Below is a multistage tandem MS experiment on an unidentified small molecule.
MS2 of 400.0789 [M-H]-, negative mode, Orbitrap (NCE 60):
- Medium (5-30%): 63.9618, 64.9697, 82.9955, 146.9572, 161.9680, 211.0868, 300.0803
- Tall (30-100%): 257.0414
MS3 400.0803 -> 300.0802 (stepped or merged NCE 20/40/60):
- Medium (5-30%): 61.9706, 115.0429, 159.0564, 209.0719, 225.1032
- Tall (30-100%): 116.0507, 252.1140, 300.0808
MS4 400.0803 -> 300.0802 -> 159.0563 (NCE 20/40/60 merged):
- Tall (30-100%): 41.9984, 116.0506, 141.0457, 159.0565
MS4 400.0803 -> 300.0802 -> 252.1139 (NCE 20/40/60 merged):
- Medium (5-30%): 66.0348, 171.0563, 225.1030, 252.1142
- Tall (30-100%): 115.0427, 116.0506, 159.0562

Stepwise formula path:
C19H18N3O3S2- -(C4H4OS)-> C15H14N3O2S- -(C6H7NOS)-> C9H7N2O-
C19H18N3O3S2- -(C4H4OS)-> C15H14N3O2S- -(OS)-> C15H14N3O-
Molecular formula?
C19H19N3O3S2
Structure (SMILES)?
O=C(c1ccc2cc[nH]c2c1)N1CC2CC1CC2NS(=O)(=O)c1cccs1
